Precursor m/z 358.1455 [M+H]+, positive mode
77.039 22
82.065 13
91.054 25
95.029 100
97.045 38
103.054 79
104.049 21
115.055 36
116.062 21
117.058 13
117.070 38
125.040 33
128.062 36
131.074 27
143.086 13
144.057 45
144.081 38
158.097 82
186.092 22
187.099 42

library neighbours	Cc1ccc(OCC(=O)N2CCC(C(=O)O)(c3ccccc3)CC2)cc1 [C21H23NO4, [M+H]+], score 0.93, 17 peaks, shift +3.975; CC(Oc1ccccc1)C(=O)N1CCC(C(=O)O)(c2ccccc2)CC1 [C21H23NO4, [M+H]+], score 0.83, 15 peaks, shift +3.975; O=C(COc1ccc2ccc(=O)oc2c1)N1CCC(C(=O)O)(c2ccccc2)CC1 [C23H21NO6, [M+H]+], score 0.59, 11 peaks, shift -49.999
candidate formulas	C20H20FNO4 (+1.6 ppm), C13H28NO6PS (+2.0 ppm), C9H21F5N5O2P (+8.2 ppm); 70 CHNOPSFCl formulas within 10 ppm
formula	C20H20FNO4
smiles	O=C(COc1ccc(F)cc1)N1CCC(C(=O)O)(c2ccccc2)CC1
instrument	Bruker timsTOF Pro 2
collision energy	60 eV
ccs	188.1
